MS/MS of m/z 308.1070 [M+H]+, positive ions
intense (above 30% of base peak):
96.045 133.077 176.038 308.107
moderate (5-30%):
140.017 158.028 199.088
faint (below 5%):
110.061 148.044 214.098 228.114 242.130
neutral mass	307.0991
formula	C14H17N3O3S
precursor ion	C14H18N3O3S+
fragments	199.088 C12H11N2O+, 148.044 C5H10NO2S+, 133.077 C8H9N2+
rdbe	8
groups	sulfone, secondary amine, benzene ring
smiles	C1CS(=O)(=O)C(Cc2nc(-c3cccc(C)c3)no2)CN1
instrument	Bruker timsTOF Pro 2
collision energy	20 eV
ccs	170.0
